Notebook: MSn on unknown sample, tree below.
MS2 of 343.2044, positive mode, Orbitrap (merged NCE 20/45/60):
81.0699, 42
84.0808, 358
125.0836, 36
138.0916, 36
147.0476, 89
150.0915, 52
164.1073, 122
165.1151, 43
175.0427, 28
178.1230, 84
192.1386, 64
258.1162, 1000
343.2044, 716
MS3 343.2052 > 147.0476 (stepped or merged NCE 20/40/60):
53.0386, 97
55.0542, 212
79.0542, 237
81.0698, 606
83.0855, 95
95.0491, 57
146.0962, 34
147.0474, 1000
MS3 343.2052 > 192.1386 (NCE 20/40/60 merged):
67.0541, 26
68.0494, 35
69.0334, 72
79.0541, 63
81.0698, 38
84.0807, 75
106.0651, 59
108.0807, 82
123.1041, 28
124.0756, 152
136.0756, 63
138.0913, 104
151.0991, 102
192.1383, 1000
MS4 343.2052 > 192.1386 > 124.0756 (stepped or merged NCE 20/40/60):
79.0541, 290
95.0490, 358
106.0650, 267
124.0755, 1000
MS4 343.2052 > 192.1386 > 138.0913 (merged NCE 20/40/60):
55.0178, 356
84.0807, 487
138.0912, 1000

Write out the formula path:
C17H31N2O3S+ -(C11H20N2O)-> C6H11O2S+
C17H31N2O3S+ -(C5H13NO2S)-> C12H18NO+ -(C5H8)-> C7H10NO+
C17H31N2O3S+ -(C5H13NO2S)-> C12H18NO+ -(C4H6)-> C8H12NO+
How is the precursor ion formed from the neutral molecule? [M+H]+. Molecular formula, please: C17H30N2O3S. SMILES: O=C(CC1CCCS(=O)(=O)C1)N1CCCC1CN1CCCCC1.
